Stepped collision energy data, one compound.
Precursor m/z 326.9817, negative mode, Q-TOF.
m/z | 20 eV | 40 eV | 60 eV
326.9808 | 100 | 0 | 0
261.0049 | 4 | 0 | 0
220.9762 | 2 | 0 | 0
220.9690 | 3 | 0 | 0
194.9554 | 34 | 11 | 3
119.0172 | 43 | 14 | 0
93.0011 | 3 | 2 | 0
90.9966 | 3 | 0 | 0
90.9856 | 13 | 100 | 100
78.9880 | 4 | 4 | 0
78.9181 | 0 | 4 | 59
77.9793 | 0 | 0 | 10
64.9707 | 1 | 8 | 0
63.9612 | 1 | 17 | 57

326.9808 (C12H12BrN2O2S-) rules the low-energy spectrum, and 90.9856 (C2H3O2S-) rules the high-energy one.
adduct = [M-H]-
fragments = 194.9554 C7H4BrN2-, 119.0172 C4H7O2S-, 90.9856 C2H3O2S-, 78.9181 Br-, 63.9612 O2S-
formula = C12H13BrN2O2S
smiles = N#Cc1cc(Br)ccc1NCC1CCCS1(=O)=O
name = 5-bromo-2-{[(1,1-dioxo-1lambda6-thiolan-2-yl)methyl]amino}benzonitrile
